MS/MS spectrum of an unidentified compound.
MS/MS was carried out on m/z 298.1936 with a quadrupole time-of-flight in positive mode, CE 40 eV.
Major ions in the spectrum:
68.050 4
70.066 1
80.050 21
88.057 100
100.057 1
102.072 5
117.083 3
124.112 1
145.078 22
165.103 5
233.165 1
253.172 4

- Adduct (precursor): [M+H]+
- Annotated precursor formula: C15H25FN3O2+
- Dominant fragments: 165.103 C9H13N2O+, 145.078 C6H10FN2O+, 88.057 C4H7FN+
- What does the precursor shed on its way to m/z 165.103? C6H12FNO
- Top-ranked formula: C15H24FN3O2
- Identify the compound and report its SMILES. C1CCC(N(C(=O)CN2CC(F)CC2C(N)=O)C2CC2)C1
